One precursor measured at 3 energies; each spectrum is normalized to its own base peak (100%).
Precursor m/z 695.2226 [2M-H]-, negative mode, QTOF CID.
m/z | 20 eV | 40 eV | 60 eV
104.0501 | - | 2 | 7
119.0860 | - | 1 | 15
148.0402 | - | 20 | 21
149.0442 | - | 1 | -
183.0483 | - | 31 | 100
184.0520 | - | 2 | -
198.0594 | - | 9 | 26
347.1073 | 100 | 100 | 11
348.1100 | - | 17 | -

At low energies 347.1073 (C17H19N2O4S-) dominates the spectrum; 183.0483 (C9H11O2S-) does so at high energies.
Which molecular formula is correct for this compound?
C17H20N2O4S
Output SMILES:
c1(C)cc(C)c(S(=O)(=O)NC(Cc2ccncc2)C(=O)O)c(C)c1
So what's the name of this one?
3-(pyridin-4-yl)-2-(2,4,6-trimethylbenzenesulfonamido)propanoic acid
